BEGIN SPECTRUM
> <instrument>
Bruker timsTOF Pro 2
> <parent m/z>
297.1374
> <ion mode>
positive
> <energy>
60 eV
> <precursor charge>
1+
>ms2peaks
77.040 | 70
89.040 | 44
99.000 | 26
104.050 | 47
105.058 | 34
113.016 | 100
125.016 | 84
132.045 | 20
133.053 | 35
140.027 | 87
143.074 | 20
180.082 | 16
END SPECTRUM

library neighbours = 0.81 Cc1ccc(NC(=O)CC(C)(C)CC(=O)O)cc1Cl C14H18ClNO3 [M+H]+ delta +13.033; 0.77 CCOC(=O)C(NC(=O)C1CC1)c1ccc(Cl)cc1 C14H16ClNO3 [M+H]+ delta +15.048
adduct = [M+H]+
neutral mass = 296.1292
formula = C15H21ClN2O2
precursor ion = C15H22ClN2O2+
smiles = CN(C)Cc1cc(NC(=O)C2CCCOC2)ccc1Cl
